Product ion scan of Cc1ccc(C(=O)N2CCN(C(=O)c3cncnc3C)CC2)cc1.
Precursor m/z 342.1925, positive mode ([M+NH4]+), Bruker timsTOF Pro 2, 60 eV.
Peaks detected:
- 30-100%: 95.0608,84.0813,181.0978,88.0400,94.0658
- 5-30%: 112.0763,125.0837,67.0553,110.0610,126.0914,153.1023,77.0393
